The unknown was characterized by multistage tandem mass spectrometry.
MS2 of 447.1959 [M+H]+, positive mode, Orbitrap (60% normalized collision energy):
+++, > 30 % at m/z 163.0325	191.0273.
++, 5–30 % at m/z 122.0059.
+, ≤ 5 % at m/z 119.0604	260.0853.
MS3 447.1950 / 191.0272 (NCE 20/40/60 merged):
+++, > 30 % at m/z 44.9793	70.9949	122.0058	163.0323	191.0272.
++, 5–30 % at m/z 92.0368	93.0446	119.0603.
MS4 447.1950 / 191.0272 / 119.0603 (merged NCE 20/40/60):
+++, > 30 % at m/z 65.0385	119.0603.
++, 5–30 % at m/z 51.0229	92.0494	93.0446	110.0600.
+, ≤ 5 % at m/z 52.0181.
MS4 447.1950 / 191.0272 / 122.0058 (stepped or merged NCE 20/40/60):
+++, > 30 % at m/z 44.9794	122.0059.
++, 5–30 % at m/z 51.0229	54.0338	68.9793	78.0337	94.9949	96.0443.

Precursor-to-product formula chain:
C24H27N6OS+, minus C15H20N4 gives C9H7N2OS+, minus C2OS gives C7H7N2+
- What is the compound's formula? C24H26N6OS
- Structure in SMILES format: Cc1nc(-n2cccc2)sc1C(=O)N1CCN(CCn2ccnc2-c2ccccc2)CC1
